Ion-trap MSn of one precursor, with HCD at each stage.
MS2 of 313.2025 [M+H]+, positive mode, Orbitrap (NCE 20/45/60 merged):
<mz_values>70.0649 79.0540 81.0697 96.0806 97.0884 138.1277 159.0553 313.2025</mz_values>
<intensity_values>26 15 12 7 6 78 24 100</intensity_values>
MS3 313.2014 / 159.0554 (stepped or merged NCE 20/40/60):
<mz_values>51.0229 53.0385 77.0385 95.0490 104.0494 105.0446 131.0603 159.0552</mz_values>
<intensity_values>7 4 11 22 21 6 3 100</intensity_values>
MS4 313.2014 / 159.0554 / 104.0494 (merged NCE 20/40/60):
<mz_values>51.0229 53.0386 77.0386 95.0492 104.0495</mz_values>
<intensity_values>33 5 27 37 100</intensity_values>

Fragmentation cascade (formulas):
C18H25N4O+, minus C9H18N2 gives C9H7N2O+, minus C2HNO gives C7H6N+
{"formula": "C18H24N4O", "class": "Indazoles", "smiles": "CN1C2CCCC1CC(NC(=O)c1nn(C)c3ccccc13)C2", "name": "granisetron"}
